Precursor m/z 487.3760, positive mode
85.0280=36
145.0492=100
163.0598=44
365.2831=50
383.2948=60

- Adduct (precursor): [M+H-H2O]+
- Formulas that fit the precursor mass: C29H51F3O3 (+0.5 ppm), C25H50F2N6S (+1.4 ppm), C25H45FN10 (-3.9 ppm), C31H52O5 (-4.3 ppm), C27H51ClF2N4 (+4.5 ppm); 20 CHNOPSFCl formulas within 5 ppm
- Predicted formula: C31H52O5
- Peak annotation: 383.2948 C26H39O2+, 365.2831 C26H37O+, 85.0280 C4H5O2+
- MS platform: Orbitrap ID-X
- Which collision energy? NCE 20%
